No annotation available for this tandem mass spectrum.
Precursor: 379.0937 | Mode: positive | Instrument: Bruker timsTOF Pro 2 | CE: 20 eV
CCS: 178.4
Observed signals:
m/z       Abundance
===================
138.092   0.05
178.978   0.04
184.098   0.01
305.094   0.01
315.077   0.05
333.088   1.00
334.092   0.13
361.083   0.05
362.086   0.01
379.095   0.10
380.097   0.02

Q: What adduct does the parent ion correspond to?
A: [M+H]+
Q: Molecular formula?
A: C15H17F3N2O4S
Q: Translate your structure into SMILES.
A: CC(C)C(C(=O)O)N1CCC(NC(=O)c2cscc2C(F)(F)F)C1=O
